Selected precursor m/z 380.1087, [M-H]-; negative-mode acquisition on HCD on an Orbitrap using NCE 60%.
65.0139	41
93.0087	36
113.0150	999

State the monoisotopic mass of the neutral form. 381.1159. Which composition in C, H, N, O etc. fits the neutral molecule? C17H20FN3O4S. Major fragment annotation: 65.0139 C3HN2-. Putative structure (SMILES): c1ccc(S(=O)(=O)NC2CCC(Oc3ncc(F)cn3)CC2)cc1OC.
